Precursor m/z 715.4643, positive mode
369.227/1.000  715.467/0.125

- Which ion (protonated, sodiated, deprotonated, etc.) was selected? [2M+Na]+
- Formula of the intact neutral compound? C19H30N4O2
- Instrument: Bruker timsTOF Pro 2
- Energy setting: 20 eV
- CCS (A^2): 264.3
